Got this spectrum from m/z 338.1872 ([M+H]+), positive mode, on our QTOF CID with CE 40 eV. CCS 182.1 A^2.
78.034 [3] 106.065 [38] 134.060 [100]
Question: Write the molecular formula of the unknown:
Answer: C20H23N3O2
Question: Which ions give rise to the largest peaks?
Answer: 134.060 C8H8NO+; 106.065 C7H8N+
Question: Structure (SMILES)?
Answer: C(Cc1ccccc1)(NC(=O)CCc1ccccn1)C(=O)NC1CC1
